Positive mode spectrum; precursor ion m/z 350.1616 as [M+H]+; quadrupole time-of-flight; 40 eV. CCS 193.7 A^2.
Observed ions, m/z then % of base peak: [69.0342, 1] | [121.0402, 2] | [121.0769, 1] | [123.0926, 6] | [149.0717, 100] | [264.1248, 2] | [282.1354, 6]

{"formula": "C19H19N5O2", "smiles": "O=C(Nc1cccc(-c2noc(C3CC3)n2)c1)c1cnn2c1CCCC2"}
